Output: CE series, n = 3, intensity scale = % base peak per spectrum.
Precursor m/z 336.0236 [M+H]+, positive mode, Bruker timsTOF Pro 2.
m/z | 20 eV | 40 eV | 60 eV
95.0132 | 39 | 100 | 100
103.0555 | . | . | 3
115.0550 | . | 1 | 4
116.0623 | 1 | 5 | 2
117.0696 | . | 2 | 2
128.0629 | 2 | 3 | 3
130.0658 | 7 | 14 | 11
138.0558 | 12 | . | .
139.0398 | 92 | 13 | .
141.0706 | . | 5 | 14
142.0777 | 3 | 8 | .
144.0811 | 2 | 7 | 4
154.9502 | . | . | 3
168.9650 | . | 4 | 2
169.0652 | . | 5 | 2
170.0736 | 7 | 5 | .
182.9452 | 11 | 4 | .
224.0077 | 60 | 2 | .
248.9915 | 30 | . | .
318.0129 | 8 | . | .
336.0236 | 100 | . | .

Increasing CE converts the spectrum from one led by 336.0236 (C15H15BrNO3+) to one led by 95.0132 (C5H3O2+).
{"fragments": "224.0077 C10H11BrN+, 182.9452 C7H4BrO+, 139.0398 C7H7O3+, 138.0558 C7H8NO2+, 130.0658 C9H8N+, 95.0132 C5H3O2+", "formula": "C15H14BrNO3", "smiles": "O=C(c1ccco1)N1CCOC(c2ccccc2Br)C1"}
